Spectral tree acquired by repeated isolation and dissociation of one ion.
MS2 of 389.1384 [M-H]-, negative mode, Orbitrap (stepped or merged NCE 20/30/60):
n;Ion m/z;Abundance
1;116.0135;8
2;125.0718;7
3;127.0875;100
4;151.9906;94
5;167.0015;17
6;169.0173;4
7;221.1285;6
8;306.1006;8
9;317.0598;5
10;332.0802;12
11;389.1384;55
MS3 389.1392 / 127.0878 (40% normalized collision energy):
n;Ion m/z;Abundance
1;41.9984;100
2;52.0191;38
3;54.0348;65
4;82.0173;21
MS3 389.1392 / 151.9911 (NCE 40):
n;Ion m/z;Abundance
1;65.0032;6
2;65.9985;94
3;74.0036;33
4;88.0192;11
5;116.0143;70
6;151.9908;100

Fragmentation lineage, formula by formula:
C19H22ClN4O3-, minus C13H11ClN2O2 gives C6H11N2O-
C19H22ClN4O3-, minus C12H19N3O2 gives C7H3ClNO-
1. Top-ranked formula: C19H23ClN4O3
2. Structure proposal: CN(CC(=O)NC1CC1)C(=O)C1CCN(c2noc3ccc(Cl)cc23)CC1
